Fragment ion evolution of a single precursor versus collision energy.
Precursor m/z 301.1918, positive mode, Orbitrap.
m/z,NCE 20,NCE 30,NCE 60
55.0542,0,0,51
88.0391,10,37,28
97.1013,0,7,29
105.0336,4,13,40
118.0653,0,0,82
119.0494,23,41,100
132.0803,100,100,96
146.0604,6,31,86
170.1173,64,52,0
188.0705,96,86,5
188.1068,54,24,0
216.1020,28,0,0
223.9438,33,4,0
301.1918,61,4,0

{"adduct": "[M+H]+", "formula": "C18H24N2O2", "name": "N-(cyclohexylmethyl)tryptophan", "smiles": "O=C(O)C(Cc1c[nH]c2ccccc12)NCC1CCCCC1"}
